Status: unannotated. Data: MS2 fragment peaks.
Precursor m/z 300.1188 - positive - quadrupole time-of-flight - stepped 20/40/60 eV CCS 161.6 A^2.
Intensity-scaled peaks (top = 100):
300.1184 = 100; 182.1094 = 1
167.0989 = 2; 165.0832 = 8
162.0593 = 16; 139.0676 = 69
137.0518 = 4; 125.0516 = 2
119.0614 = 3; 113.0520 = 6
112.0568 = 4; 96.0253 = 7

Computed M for [M+H]+: 300.1188 - 1.0073 = 299.1115
Of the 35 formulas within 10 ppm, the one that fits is C13H18FN3O2S (+3.8 ppm, RDBE 6).
Annotated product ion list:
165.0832 C9H10FN2+, loss of C4H9NO2S
162.0593 C6H12NO2S+, loss of C7H7FN2
139.0676 C7H8FN2+, loss of C6H11NO2S
113.0520 C5H6FN2+, loss of C8H13NO2S
96.0253 C5H3FN+, loss of C8H16N2O2S
Fragments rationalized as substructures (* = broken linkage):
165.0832 *CCN(CC*)c1ncccc1F
113.0520 *N(*)c1ncccc1F
96.0253 *c1ncccc1F
The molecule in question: 3-[4-(3-fluoropyridin-2-yl)piperazin-1-yl]-1lambda6-thiolane-1,1-dione (C13H18FN3O2S), SMILES O=S1(=O)CCC(N2CCN(c3ncccc3F)CC2)C1.
